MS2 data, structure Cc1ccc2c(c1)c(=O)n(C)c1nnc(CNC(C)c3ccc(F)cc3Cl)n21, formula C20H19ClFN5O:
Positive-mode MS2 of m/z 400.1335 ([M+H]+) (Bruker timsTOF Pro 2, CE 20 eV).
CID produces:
227.0934 100 C12H11N4O+
244.1197 72 C12H14N5O+
215.0932 53 C11H11N4O+
157.0220 16 C8H7ClF+
400.1349 14 C20H20ClFN5O+
186.0489 4 C9H10ClFN+
